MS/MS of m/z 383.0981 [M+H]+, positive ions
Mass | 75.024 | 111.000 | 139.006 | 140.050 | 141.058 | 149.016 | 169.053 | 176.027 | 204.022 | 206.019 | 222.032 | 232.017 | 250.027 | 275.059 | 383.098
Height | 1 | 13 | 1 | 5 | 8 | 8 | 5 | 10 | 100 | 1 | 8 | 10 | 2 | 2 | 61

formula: C18H17ClF2N2O3
fragments: 176.027 C10H7ClN+; 140.050 C10H6N+
groups: amide; benzene ring; pyridine; morpholine; aryl chloride
smiles: O=C(c1cccc(Oc2ccc(Cl)cc2)n1)N1CCOCC1CC(F)F
name: 4-[6-(4-chlorophenoxy)pyridine-2-carbonyl]-3-(2,2-difluoroethyl)morpholine
instrument: Bruker timsTOF Pro 2
collision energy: stepped 20/40/60 eV
ccs: 185.0
